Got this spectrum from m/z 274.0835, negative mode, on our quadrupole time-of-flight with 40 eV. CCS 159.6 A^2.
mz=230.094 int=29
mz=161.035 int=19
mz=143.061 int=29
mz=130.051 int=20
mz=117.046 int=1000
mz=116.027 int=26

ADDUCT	[M-H]-
NEUTRAL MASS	275.0906
FORMULA	C13H13N3O4
PRECURSOR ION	C13H12N3O4-
GROUPS	carboxylic acid; amide; benzene ring; morpholine; pyrazole
SMILES	O=C(O)C1COCCN1C(=O)c1n[nH]c2ccccc12
